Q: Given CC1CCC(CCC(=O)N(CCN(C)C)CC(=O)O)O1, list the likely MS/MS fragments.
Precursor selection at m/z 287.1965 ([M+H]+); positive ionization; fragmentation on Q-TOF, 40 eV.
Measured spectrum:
72.0814  0.05 [C4H10N+] / 74.0611  0.03 [C3H8NO+] / 79.0551  0.07 [C6H7+] / 81.0708  0.27 [C6H9+] / 93.0705  0.03 [C7H9+] / 95.0865  0.43 [C7H11+] / 99.0812  0.04 [C6H11O+] / 102.0558  0.54 [C4H8NO2+] / 123.0813  0.47 [C8H11O+] / 141.0916  0.16 [C8H13O2+] / 144.0658  0.03 [C6H10NO3+] / 150.0927  0.03 [C9H12NO+] / 154.0508  0.05 [C7H8NO3+] / 156.0664  0.37 [C7H10NO3+] / 158.0826  0.03 [C7H12NO3+] / 169.0740  0.03 / 182.0818  0.37 [C9H12NO3+] / 183.1260  0.07 [C10H17NO2+] / 224.1289  0.18 [C12H18NO3+] / 242.1395  1.00 [C12H20NO4+]
